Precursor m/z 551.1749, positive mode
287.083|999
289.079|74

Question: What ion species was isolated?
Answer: [2M+Na]+
Question: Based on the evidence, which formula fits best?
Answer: C13H16N2O2S
Question: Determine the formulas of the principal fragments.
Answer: 287.083 C13H16N2NaO2S+
Question: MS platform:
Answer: Bruker timsTOF Pro 2
Question: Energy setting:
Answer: stepped 20/40/60 eV
Question: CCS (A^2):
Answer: 239.8
